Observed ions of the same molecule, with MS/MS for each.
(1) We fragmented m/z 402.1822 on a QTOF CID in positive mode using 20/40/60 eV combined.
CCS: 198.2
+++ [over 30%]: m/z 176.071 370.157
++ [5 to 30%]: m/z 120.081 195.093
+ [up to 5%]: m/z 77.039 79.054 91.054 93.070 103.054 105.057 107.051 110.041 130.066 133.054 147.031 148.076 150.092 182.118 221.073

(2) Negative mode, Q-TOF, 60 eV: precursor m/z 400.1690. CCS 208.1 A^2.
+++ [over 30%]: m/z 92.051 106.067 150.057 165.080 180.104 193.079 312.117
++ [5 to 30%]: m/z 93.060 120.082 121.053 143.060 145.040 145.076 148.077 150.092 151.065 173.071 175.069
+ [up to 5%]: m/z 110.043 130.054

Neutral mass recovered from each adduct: 401.1749 from 402.1822 as [M+H]+, 401.1763 from 400.1690 as [M-H]-.
Q: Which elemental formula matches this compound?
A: C21H24FN3O4
Q: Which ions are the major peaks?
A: from the [M+H]+ precursor, 370.157 C20H21FN3O3+, 195.093 C10H12FN2O+, 176.071 C10H10NO2+, 148.076 C9H10NO+, 120.081 C8H10N+
Q: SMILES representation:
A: CCCc1c(C(=O)Nc2ccc(F)c(N3CCCC3=O)c2)[nH]c(C)c1C(=O)OC
